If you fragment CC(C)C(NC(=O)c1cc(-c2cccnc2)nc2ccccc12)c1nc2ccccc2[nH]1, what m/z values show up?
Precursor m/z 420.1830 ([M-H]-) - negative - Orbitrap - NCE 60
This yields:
m/z:41.9979 I:100 ion:CNO-;
m/z:117.0448 I:25 ion:C7H5N2-;
m/z:144.0555 I:15 ion:C8H6N3-;
m/z:171.0913 I:48 ion:C11H11N2-;
m/z:204.0676 I:5 ion:C14H8N2-;
m/z:205.0754 I:14 ion:C14H9N2-
